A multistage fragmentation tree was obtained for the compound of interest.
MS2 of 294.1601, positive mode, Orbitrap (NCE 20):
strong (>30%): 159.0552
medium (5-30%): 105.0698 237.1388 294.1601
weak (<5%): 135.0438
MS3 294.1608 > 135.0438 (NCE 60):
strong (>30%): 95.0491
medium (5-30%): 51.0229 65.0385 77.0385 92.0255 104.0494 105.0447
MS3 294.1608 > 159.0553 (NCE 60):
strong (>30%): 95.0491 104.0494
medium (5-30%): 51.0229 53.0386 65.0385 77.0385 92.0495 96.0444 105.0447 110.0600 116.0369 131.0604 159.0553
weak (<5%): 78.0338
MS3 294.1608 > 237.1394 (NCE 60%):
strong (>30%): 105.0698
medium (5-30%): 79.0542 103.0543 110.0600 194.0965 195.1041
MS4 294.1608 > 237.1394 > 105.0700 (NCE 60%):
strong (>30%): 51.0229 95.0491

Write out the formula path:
C18H20N3O+ -(C9H13N)-> C9H7N2O+
C18H20N3O+ -(C2H3NO)-> C16H17N2+ -(C8H8N2)-> C8H9+
So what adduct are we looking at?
[M+H]+
What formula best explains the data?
C18H19N3O
Structural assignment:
Cc1cccc(CN(C)C(=O)c2cnn3ccc(C)cc23)c1
